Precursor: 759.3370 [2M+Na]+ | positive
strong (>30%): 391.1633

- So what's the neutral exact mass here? 368.1736
- Chemical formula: C21H24N2O4
- MS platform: Bruker timsTOF Pro 2
- Energy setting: 40 eV
- Collision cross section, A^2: 279.1
